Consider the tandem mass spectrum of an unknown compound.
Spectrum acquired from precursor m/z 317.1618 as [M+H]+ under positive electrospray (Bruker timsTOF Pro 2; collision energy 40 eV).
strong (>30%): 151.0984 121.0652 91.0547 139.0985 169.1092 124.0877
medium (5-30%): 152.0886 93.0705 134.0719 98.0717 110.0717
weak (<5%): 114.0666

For [M+H]+ the neutral molecule weighs 317.1618 - 1.0073 = 316.1545.
Mass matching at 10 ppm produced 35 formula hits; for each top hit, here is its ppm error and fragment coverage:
C13H21FN4O4 -0.5 ppm, 100%
C16H20N4O3 +3.1 ppm, 100%
C10H21N8O2P +6.4 ppm, 100%
C13H24N4O3S -7.6 ppm, 100%
C9H17FN10O2 +8.0 ppm, 100%
Candidate C16H20N4O3 preferred (+3.1 ppm, RDBE 9); candidates such as C13H21FN4O4 achieve the same coverage only with more heteroatom kinds.
So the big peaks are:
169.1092 C7H13N4O+, loss of C9H8O2
151.0984 C7H11N4+, loss of C9H10O3
139.0985 C6H11N4+, loss of C10H10O3
134.0719 C7H8N3+, loss of C9H13NO3
124.0877 C6H10N3+, loss of C10H11NO3
121.0652 C8H9O+, loss of C8H12N4O2
98.0717 C4H8N3+, loss of C12H13NO3
93.0705 C7H9+, loss of C9H12N4O3
91.0547 C7H7+, loss of C9H14N4O3; benzyl/tropylium
ID: C1(c2nc(C)n[nH]2)OCCC1NC(=O)Cc1ccccc1OC  FORMULA: C16H20N4O3
Mirror-image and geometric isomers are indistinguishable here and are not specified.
